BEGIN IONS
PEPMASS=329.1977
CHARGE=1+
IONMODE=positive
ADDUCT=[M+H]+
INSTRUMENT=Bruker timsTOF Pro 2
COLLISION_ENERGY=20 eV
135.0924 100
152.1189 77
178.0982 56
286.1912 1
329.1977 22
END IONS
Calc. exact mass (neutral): 328.1899. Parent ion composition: C18H25N4O2+. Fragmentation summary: 178.0982 C9H12N3O+; 152.1189 C8H14N3+; 135.0924 C8H11N2+. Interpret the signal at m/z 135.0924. C8H11N2+. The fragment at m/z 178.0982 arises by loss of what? C9H13NO. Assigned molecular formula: C18H24N4O2. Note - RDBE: 9. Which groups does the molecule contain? urea; benzene ring; imidazole. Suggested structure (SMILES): CCOc1ccccc1CNC(=O)NCc1cn2c(n1)CCCC2.
